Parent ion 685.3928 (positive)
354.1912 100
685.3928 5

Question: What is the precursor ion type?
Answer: [2M+Na]+
Question: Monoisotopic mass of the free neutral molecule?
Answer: 331.2008
Question: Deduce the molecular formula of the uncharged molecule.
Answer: C17H25N5O2
Question: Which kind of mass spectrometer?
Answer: Bruker timsTOF Pro 2
Question: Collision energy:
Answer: 20 eV
Question: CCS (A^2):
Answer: 260.7
